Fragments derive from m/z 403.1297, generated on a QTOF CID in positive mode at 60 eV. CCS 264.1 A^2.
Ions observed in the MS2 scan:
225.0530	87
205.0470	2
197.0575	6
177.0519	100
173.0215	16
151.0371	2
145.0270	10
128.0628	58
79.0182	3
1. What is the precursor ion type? [M+H]+
2. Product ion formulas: 225.0530 C12H8F3O+, 197.0575 C11H8F3+, 145.0270 C7H4F3+
3. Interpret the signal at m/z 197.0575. C11H8F3+
4. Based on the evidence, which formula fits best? C18H21F3N2O3S
5. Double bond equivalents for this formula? 8
6. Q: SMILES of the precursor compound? c1(-c2ccc(C(F)(F)F)cc2)ccc(CNC2CCCN(S(C)(=O)=O)C2)o1
